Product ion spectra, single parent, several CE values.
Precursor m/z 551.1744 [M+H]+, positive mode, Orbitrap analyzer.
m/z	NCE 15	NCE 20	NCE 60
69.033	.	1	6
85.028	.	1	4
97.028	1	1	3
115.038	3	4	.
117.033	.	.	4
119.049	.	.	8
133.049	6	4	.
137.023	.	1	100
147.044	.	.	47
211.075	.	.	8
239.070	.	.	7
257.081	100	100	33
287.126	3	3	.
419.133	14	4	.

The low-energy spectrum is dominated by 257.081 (C15H13O4+), the high-energy spectrum by 137.023 (C7H5O3+).
FRAGMENTS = 419.133 C21H23O9+; 257.081 C15H13O4+; 147.044 C9H7O2+; 137.023 C7H5O3+
FORMULA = C26H30O13
CLASS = Phenylpropanoids and polyketides / Flavonoids
NP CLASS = Shikimates and Phenylpropanoids > Flavonoids > Chalcones
SMILES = O=C(C=Cc1ccc(OC2OC(CO)C(O)C(O)C2OC2OCC(O)(CO)C2O)cc1)c1ccc(O)cc1O
NAME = Isoliquiritin apioside
MAIN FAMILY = Fabaceae
